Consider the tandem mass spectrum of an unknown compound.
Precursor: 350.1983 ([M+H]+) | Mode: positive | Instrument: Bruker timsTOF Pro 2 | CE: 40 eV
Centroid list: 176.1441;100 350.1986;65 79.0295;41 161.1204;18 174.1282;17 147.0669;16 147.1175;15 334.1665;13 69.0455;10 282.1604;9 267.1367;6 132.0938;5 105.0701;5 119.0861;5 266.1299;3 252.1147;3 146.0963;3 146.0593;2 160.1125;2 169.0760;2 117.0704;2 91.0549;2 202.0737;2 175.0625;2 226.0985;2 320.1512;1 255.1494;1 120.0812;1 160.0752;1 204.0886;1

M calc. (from [M+H]+): 350.1983 - 1.0073 = 349.1910 Da
With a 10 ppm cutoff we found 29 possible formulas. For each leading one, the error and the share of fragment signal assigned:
C17H24FN5O2 -1.1 ppm, 93%
C20H23N5O +2.2 ppm, 100%
C15H23F4N5 +5.9 ppm, 90%
Most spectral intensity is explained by C20H23N5O; it sits at +2.2 ppm with RDBE 12.
Working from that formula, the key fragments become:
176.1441 C12H18N+, loss of C8H6N4O
174.1282 C12H16N+, loss of C8H8N4O
161.1204 C11H15N+, loss of C9H9N4O
147.0669 C7H7N4+, loss of C13H17NO
79.0295 C4H3N2+, loss of C16H21N3O
Formula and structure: C20H23N5O; CN(Cc1ccc(C(C)(C)C)cc1)C(=O)c1ccc(-n2ccnc2)nn1
